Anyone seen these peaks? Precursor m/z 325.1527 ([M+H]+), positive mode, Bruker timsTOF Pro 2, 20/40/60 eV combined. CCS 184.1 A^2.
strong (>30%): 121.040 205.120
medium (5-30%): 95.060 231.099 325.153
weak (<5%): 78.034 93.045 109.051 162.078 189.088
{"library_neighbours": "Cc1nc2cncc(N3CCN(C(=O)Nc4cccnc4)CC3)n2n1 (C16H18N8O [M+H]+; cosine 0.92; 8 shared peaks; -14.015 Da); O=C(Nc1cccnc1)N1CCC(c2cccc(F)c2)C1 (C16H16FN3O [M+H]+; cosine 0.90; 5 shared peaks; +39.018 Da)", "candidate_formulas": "C15H16N8O (+2.2 ppm), C12H20N8OS (-8.2 ppm), C16H21FN2O4 (-9.6 ppm); 41 CHNOPSFCl formulas within 10 ppm", "formula": "C15H16N8O", "precursor_ion": "C15H17N8O+", "fragments": "205.120 C9H13N6+; 121.040 C6H5N2O+; 95.060 C5H7N2+", "groups": "urea; pyridine; piperazine", "smiles": "O=C(Nc1cccnc1)N1CCN(c2cncc3ncnn23)CC1"}
